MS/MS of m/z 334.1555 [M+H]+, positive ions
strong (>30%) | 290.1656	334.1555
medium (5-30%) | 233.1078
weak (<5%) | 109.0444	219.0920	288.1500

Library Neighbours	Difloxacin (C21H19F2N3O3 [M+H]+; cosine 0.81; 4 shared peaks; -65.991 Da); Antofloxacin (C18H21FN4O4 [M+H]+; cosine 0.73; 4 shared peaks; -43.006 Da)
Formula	C17H20FN3O3
Fragments	290.1656 C16H21FN3O+
Smiles	CCn1cc(C(=O)O)c(=O)c2cc(F)c(N3CCN(C)CC3)cc21
Name	Pefloxacin
Instrument	Orbitrap ID-X
Collision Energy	NCE 20
